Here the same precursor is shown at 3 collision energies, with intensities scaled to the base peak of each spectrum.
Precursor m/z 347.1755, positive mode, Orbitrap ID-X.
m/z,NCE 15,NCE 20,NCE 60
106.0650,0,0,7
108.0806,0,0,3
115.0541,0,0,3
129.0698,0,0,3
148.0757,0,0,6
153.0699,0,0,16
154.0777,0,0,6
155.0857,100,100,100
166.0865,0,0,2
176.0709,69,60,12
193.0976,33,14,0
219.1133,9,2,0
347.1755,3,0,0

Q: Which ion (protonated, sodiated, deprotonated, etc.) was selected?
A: [M+H]+
Q: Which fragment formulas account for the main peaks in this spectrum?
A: 193.0976 C10H13N2O2+; 176.0709 C10H10NO2+; 155.0857 C12H11+; 153.0699 C12H9+
Q: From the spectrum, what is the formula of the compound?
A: C22H22N2O2
Q: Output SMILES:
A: CC(=O)Nc1ccc(C)c(C(=O)NC(C)c2cccc3ccccc23)c1
Q: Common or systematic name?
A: PLpro inhibitor
